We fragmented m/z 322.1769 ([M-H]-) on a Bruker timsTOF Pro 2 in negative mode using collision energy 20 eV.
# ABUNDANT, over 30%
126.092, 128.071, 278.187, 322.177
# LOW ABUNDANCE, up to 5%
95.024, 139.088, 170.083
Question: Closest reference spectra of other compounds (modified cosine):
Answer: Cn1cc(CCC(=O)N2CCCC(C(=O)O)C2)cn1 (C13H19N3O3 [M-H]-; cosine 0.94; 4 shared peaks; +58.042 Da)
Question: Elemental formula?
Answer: C16H25N3O4
Question: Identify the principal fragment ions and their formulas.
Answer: 278.187 C15H24N3O2-; 128.071 C6H10NO2-; 126.092 C7H12NO-
Question: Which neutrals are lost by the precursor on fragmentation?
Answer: CO2 (carbon dioxide) to 278.187
Question: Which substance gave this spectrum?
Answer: 2-{1-[4-(3-tert-butyl-1,2,4-oxadiazol-5-yl)butanoyl]pyrrolidin-2-yl}acetic acid
Question: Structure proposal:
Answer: CC(C)(C)c1noc(CCCC(=O)N2CCCC2CC(=O)O)n1
